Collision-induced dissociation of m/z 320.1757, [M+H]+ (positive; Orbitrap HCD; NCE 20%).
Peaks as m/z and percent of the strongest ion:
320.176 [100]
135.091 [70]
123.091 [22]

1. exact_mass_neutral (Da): 319.1685
2. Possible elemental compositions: C20H21N3O (-0.1 ppm), C14H26ClF4N (-1.8 ppm), C17H22FN3O2 (-3.7 ppm), C8H24F2N7O2P (-4.0 ppm), C9H24ClF2N7O (-4.6 ppm); 11 CHNOPSFCl formulas within 5 ppm
3. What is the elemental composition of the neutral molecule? C20H21N3O
4. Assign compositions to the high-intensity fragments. 135.091 C8H11N2+, 123.091 C7H11N2+
5. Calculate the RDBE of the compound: 12
6. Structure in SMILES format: O=C(Cc1cccc2ccccc12)NCc1cnn2c1CCCC2
